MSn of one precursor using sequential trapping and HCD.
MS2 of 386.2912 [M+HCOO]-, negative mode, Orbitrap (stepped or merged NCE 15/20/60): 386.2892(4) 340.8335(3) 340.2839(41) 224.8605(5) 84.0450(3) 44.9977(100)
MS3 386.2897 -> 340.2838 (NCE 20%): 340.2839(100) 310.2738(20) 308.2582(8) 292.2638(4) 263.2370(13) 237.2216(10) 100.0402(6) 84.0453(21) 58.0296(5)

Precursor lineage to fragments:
C21H40NO5- -(CH2O2)-> C20H38NO3-
Determine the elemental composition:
C20H39NO3
Annotation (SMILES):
CCCCCCCCCCCCCC=CC(O)C(CO)NC(C)=O
Identify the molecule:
N-acetylsphingosine
